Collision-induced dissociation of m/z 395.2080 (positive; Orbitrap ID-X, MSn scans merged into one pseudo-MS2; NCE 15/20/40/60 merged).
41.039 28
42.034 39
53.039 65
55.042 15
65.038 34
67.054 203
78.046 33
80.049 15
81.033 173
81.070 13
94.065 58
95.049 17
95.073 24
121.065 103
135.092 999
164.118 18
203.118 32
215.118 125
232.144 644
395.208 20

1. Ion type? [M+H]+
2. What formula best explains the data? C22H26N4O3
3. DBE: 12
4. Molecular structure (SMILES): COc1ccc(CNC(=O)N(Cc2ccco2)Cc2nn(C)c3c2CCC3)cc1
